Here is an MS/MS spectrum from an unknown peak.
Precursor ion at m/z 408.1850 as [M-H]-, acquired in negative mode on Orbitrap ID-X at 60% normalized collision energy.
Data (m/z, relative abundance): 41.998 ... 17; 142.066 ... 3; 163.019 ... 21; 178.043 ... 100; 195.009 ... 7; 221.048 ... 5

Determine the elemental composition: C24H28ClN3O
Predicted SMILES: CCc1c(C(=O)NCCc2ccc(N3CCCCC3)cc2)[nH]c2ccc(Cl)cc12
